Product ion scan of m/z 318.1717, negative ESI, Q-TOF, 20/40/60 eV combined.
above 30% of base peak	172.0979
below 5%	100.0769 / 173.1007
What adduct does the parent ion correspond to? [M-H]-. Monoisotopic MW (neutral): 319.1784. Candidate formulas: C18H25NO4 (+1.9 ppm), C16H30FNS2 (-4.4 ppm), C16H24F3NO2 (+9.6 ppm); 20 CHNOPSFCl formulas within 10 ppm. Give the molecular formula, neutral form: C18H25NO4. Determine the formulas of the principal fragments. 172.0979 C8H14NO3-. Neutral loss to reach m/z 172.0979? C10H10O. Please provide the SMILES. Cc1ccc(C)c(CC(=O)N(CCC(=O)O)C2CCOCC2)c1.
